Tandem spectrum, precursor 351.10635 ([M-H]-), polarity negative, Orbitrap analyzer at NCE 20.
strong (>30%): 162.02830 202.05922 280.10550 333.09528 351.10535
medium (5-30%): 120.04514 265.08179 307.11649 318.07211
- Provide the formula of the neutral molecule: C16H15F3N4O2
- Assigned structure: CC1(C)c2cccc(C(=O)NO)c2CN1c1cnc(C(F)(F)F)cn1
